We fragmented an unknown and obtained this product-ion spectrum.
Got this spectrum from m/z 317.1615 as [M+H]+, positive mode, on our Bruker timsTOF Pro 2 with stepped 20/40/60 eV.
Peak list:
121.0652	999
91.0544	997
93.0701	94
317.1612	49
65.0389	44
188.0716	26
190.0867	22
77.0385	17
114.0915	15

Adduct [M+H]+ -> M = 317.1615 - 1.0073 = 316.1542 Da
Formula: C16H20N4O3, +2.2 ppm, RDBE 9 (one of 36 candidates at 10 ppm).
Main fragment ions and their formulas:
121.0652 C8H9O+, loss of C8H12N4O2
93.0701 C7H9+, loss of C9H12N4O3
91.0544 C7H7+, loss of C9H14N4O3; benzyl/tropylium
65.0389 C5H5+, loss of C11H16N4O3
Assign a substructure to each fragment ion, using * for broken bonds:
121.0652 *Cc1ccccc1OC
93.0701 *Cc1ccccc1*
91.0544 *Cc1ccccc1*
With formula C16H20N4O3, the structure that explains the spectrum is COc1ccccc1Cn1cc(C(=O)N2CCC(OC)C2)nn1.
